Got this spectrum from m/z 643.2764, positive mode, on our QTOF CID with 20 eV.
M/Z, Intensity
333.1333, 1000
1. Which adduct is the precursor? [2M+Na]+
2. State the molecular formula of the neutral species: C17H18N4O2
3. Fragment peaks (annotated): 333.1333 C17H18N4NaO2+
